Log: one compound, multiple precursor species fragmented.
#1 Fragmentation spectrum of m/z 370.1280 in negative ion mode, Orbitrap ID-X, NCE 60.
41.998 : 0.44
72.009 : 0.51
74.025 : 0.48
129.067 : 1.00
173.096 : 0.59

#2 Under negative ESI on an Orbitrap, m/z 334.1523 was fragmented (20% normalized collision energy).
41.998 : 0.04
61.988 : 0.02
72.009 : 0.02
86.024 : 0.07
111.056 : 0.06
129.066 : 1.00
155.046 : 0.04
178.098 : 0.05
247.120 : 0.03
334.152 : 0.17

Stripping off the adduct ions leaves 335.1586 from 370.1280 as [M+Cl]-; 335.1596 from 334.1523 as [M-H]-.
Formula: C15H21N5O4
Fragments: from the [M-H]- precursor, 178.098 C9H12N3O-; 155.046 C6H7N2O3-; 129.066 C5H9N2O2-; 111.056 C5H7N2O-; 86.024 C3H4NO2-
Smiles: NC(=O)C1CN(C(=O)Nc2ccc(N3CCOCC3)nc2)CCO1
